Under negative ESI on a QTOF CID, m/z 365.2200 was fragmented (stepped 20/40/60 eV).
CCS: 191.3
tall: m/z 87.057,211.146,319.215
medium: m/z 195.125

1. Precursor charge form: [M+HCOO]-
2. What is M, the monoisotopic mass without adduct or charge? 320.2212
3. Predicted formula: C17H28N4O2
4. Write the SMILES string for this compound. C1CCCCC1CC(=O)NC(C)C(=O)NCCc1nccn1C
